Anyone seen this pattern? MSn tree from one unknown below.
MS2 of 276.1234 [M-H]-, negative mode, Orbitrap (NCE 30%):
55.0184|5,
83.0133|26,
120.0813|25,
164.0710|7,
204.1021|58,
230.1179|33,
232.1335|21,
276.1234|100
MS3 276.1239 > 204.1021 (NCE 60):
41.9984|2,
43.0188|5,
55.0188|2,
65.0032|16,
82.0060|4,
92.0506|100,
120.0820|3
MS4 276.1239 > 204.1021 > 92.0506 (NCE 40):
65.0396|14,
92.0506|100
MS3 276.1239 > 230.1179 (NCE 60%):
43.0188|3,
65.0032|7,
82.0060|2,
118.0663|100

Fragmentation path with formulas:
C15H18NO4- -(C3H4O2)-> C12H14NO2- -(C6H8O2)-> C6H6N-
C15H18NO4- -(CH2O2)-> C14H16NO2-
- Neutral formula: C15H19NO4
- Which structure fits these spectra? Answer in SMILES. CCOC1CC1C(=O)Nc1ccc(CCC(=O)O)cc1
